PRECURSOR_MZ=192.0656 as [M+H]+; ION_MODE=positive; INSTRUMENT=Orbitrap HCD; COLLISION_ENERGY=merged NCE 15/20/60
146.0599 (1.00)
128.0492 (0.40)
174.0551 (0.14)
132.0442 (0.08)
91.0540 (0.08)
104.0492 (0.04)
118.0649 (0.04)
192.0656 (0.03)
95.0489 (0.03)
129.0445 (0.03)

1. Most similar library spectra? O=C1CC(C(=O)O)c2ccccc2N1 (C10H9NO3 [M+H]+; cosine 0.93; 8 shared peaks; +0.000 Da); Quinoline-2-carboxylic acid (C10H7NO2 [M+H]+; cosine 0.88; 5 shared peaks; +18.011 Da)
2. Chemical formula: C10H9NO3
3. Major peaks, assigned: 174.0551 C10H8NO2+; 146.0599 C9H8NO+; 128.0492 C9H6N+
4. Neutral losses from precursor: H2O (water) to 174.0551; CH2O2 (formic acid (or H2O + CO)) to 146.0599
5. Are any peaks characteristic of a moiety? 91.0540 = benzyl/tropylium
6. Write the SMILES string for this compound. O=C(O)CC1C(=O)Nc2ccccc21
7. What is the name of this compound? Oxindole-3-acetic acid
